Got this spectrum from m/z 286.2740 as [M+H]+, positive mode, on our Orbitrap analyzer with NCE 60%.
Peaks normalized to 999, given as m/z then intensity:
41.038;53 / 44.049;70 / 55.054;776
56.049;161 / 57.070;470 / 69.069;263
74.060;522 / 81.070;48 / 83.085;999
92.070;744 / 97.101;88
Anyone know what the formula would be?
C17H35NO2
Give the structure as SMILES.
O(CC(O)CNC(C)(C)C)C1CC(C)CCC1C(C)C
